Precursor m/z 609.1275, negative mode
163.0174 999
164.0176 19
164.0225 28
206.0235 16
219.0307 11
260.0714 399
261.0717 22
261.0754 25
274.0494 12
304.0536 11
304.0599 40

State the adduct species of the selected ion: [2M-H]-. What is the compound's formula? C13H11F4NO3. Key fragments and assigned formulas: 304.0599 C13H10F4NO3-; 163.0174 C7H3F4-. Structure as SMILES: O=C(O)C1CCN(C(=O)c2cc(F)cc(C(F)(F)F)c2)C1. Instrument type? Bruker timsTOF Pro 2. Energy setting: 60 eV. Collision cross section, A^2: 230.1.
